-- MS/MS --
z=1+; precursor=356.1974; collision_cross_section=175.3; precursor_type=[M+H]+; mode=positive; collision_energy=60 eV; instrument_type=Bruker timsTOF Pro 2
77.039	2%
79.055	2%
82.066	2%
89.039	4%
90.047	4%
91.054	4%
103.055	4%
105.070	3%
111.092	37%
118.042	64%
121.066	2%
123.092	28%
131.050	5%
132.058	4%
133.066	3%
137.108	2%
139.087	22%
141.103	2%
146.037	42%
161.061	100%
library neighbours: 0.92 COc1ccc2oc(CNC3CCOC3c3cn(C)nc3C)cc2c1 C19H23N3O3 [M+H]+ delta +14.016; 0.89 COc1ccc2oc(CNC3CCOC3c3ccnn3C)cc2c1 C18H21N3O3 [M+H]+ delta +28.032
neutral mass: 355.1896
candidate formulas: C20H25N3O3 (+1.5 ppm), C17H26FN3O4 (-1.7 ppm), C18H30NO4P (-3.2 ppm), C13H30FN5OS2 (+7.2 ppm), C17H29N3O3S (-8.0 ppm); 45 CHNOPSFCl formulas within 10 ppm
formula: C20H25N3O3
fragments: 161.061 C10H9O2+, 139.087 C7H11N2O+, 131.050 C9H7O+, 123.092 C7H11N2+, 111.092 C6H11N2+, 91.054 C7H7+, 90.047 C7H6+, 89.039 C7H5+
smiles: COc1ccc2oc(CNC3CCOC3c3c(C)nn(C)c3C)cc2c1
